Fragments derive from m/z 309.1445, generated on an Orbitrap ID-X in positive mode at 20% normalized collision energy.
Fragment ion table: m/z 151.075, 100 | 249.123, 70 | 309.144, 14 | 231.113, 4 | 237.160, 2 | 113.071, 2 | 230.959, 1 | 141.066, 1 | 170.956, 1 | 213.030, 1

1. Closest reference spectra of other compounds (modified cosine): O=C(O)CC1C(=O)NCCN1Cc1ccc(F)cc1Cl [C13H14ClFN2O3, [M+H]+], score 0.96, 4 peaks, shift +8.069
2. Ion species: [M+H]+
3. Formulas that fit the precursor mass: C15H20N2O5 (0.0 ppm), C9H21N6O4P (+3.4 ppm), C12H21FN2O6 (-3.7 ppm), C8H17F5N6O (-3.8 ppm); 15 CHNOPSFCl formulas within 5 ppm
4. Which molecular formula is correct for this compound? C15H20N2O5
5. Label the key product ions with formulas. 249.123 C13H17N2O3+; 231.113 C13H15N2O2+; 151.075 C9H11O2+
6. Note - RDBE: 7
7. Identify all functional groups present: carboxylic acid, lactam, methoxy, tertiary amine, benzene ring, piperazine
8. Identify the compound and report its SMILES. COc1cc(CN2CCNC(=O)C2CC(=O)O)cc(OC)c1
